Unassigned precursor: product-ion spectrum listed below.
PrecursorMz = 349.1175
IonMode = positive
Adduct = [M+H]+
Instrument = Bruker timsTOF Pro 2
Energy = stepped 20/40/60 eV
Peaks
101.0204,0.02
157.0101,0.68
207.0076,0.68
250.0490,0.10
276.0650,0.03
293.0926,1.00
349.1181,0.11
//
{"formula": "C15H16F4N2O3", "smiles": "CCC(=O)N1CCN(C(=O)c2c(F)cc(OC(F)F)cc2F)CC1"}
